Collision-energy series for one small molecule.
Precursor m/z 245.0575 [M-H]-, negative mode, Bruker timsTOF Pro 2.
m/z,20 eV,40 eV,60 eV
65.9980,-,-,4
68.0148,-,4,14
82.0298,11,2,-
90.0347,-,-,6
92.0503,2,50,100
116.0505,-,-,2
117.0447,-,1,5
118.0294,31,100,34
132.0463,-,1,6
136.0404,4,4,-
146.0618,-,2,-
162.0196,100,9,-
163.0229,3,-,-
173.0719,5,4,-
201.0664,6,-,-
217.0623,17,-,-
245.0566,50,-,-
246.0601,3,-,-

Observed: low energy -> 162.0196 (C8H4NO3-) base peak; high energy -> 92.0503 (C6H6N-) base peak.
1. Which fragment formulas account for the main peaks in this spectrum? 217.0623 C11H9N2O3-, 162.0196 C8H4NO3-, 118.0294 C7H4NO-, 92.0503 C6H6N-, 82.0298 C4H4NO-, 68.0148 C3H2NO-
2. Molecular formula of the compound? C12H10N2O4
3. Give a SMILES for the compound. O=C(Cc1ccon1)Nc1ccc(C(=O)O)cc1
